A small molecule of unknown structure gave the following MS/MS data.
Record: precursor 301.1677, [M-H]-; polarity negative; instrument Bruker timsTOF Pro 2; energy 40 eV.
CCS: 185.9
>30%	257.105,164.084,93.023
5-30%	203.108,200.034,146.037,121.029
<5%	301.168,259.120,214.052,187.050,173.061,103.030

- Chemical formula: C16H22N4O2
- What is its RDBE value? 8
- Inferred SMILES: CCCCc1cc(NC(=O)c2cncc(OC(C)C)c2)[nH]n1
